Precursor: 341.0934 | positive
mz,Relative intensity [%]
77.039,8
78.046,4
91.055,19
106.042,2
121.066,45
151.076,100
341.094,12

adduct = [M+Na]+
neutral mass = 318.1038
candidate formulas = C16H18N2O3S (+1.2 ppm), C13H16F2N2O5 (+4.6 ppm), C9H18F3N4O3P (-8.4 ppm); 63 CHNOPSFCl formulas within 10 ppm
formula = C16H18N2O3S
precursor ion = C16H18N2NaO3S+
fragments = 151.076 C9H11O2+, 121.066 C8H9O+, 91.055 C7H7+, 78.046 C6H6+, 77.039 C6H5+
rdbe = 9
smiles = COc1ccc(CN(C(=O)C2CC2)c2nccs2)c(OC)c1
instrument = Bruker timsTOF Pro 2
collision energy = stepped 20/40/60 eV
ccs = 180.3
